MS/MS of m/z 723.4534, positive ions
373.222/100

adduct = [2M+Na]+
neutral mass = 350.2318
formula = C18H30N4O3
instrument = Bruker timsTOF Pro 2
collision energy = 40 eV
ccs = 264.9
